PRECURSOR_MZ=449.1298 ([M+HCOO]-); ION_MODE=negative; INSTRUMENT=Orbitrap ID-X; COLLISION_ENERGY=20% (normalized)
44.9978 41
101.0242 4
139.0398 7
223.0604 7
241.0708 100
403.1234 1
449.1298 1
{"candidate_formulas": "C12H29N4O5PS2 (-0.3 ppm), C17H24O11 (-0.7 ppm), C19H18F2N4O4 (+4.9 ppm); 82 CHNOPSFCl formulas within 5 ppm", "formula": "C17H24O11", "fragments": "241.0708 C11H13O6-; 139.0398 C7H7O3-; 44.9978 CHO2-", "class": "Prenol lipids / Terpene glycosides", "np_class": "Terpenoids; Monoterpenoids", "groups": "ester; ketone; alcohol; methoxy; glycoside", "smiles": "COC(=O)C1=COC(OC2OC(CO)C(O)C(O)C2O)C2C(C)CC(=O)C12O", "name": "Hastatoside", "main_family": "Verbenaceae"}
